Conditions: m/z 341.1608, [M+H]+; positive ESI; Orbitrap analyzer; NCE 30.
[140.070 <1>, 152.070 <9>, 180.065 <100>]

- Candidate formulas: C18H20N4O3 (0.0 ppm), C14H25FO8 (+0.5 ppm), C11H20N10OS (-2.1 ppm); 26 CHNOPSFCl formulas within 5 ppm
- Chemical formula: C18H20N4O3
- Proposed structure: COc1cn(CC(=O)NCCc2nc3ccccc3[nH]2)c(C)cc1=O
- Identify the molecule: EiM08-43218
